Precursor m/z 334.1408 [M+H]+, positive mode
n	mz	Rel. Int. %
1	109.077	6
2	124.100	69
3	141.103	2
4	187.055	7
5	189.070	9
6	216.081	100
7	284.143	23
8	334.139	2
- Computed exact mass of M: 333.1323
- State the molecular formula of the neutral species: C14H21F2N3O2S
- Functional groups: sulfonamide; piperidine; pyrazole
- In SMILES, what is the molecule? CCn1nc(C)c(S(=O)(=O)N2CCC3(C)C(C2)C3(F)F)c1C
- Which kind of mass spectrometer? Bruker timsTOF Pro 2
- Energy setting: 40 eV
- Collision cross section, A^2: 170.8
